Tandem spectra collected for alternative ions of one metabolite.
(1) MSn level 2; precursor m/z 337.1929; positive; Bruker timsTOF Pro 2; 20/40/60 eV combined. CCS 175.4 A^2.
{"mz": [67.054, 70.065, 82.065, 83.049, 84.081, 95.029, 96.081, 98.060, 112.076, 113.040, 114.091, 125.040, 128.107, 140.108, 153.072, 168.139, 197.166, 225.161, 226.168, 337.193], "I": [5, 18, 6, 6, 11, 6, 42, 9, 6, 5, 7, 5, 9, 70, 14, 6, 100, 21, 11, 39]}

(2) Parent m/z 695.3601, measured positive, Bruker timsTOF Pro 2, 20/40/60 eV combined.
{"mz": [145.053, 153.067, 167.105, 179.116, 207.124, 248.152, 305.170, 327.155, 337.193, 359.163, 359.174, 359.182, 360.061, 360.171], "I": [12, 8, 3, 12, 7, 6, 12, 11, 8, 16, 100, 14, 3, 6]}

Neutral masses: 336.1856 from 337.1929 as [M+H]+, 336.1854 from 695.3601 as [2M+Na]+.
- Proposed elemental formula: C18H25FN2O3
- Top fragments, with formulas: from the [M+H]+ precursor, 197.166 C11H21N2O+; 153.072 C9H10FO+; 140.108 C8H14NO+; 96.081 C6H10N+; 70.065 C4H8N+
- Substance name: 2-(4-fluorophenoxy)-2-methyl-1-{3-[(oxan-4-yl)amino]azetidin-1-yl}propan-1-one
- Elucidated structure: CC(C)(Oc1ccc(F)cc1)C(=O)N1CC(NC2CCOCC2)C1
